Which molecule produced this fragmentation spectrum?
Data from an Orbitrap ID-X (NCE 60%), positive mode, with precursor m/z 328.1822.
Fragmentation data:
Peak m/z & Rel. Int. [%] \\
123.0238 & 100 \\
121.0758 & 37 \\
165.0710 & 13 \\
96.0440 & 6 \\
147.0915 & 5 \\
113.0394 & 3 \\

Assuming [M+H]+, what neutral mass results? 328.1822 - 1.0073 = 327.1749 Da.
Filtering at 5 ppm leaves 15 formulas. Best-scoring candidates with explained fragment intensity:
C19H22FN3O +0.7 ppm, 100%
C16H23F2N3O2 -2.8 ppm, 100%
C22H21N3 +4.2 ppm, 25%
C17H27FNO2P -4.3 ppm, 75%
C18H27ClFNO -4.9 ppm, 75%
Same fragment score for C19H22FN3O and C16H23F2N3O2; reported formula C19H22FN3O (error +0.7 ppm, RDBE 10).
Working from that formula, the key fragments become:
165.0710 C10H10FO+, loss of C9H13N3
147.0915 C9H11N2+, loss of C10H12FNO
123.0238 C7H4FO+, loss of C12H19N3
121.0758 C7H9N2+, loss of C12H14FNO
96.0440 C5H6NO+, loss of C14H17FN2
Which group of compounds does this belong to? Carbonyl compounds
Identified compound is Azaperone; C19H22FN3O; O=C(CCCN1CCN(c2ccccn2)CC1)c1ccc(F)cc1
